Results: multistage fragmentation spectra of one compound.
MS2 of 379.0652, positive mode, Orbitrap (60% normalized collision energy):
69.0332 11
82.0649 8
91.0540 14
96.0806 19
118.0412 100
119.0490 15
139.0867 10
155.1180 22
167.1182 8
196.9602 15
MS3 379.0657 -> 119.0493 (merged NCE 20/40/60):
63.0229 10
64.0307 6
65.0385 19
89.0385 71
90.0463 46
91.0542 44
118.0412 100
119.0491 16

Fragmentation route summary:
C17H20BrN2O3+ -(C9H13BrN2O2)-> C8H7O+
What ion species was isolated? [M+H]+. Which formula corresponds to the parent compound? C17H19BrN2O3. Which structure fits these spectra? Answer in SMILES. C12(CCN(C(=O)C3COc4ccc(Br)cc43)CC1)CNC(=O)C2.
